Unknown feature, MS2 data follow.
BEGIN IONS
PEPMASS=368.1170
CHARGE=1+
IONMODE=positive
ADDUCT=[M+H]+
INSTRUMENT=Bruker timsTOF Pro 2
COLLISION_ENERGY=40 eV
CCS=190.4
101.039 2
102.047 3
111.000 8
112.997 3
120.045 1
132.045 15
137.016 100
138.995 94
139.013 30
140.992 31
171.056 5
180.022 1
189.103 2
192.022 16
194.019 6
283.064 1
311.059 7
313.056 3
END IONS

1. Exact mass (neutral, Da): 367.1088
2. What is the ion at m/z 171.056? C10H7N2O+
3. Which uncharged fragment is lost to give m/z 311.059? C3H7N
4. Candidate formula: C20H18ClN3O2
5. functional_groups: amide, aniline nitrogen, benzene ring, aryl chloride
6. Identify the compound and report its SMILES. C=CCNC(=O)c1ccccc1NCc1ncc(-c2ccccc2Cl)o1
